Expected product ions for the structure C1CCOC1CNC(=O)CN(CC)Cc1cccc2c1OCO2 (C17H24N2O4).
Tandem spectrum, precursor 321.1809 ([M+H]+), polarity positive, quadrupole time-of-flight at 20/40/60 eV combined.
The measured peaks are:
77.039  19 "C6H5+" | 79.055  8 "C6H7+" | 105.034  7 "C7H5O+" | 135.045  100 "C8H7O2+" | 185.129  3 "C9H17N2O2+" | 192.103  16 "C11H14NO2+" | 321.181  32 "C17H25N2O4+"
Collision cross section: 176.0
